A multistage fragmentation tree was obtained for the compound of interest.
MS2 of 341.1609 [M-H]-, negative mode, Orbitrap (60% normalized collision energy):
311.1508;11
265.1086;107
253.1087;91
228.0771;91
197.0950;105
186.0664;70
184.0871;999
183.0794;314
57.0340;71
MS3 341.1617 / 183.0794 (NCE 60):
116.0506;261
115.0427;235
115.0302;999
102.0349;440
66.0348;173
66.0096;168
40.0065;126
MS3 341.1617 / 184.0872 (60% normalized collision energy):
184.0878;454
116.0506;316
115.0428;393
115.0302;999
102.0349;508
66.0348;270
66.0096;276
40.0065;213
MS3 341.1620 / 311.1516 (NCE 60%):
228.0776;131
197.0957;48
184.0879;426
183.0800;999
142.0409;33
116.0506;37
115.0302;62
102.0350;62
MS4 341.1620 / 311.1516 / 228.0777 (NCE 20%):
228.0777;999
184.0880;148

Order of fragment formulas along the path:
C18H21N4O3-, minus C7H12NO3 gives C11H9N3-
C18H21N4O3-, minus C7H11NO3 gives C11H10N3-
C18H21N4O3-, minus CH2O gives C17H19N4O2-, minus C5H9N gives C12H10N3O2-
FORMULA: C18H22N4O3
SMILES: O=C(c1ccc(-c2n[nH]c(C3CC3)n2)cc1)N1CCOCC1CCO
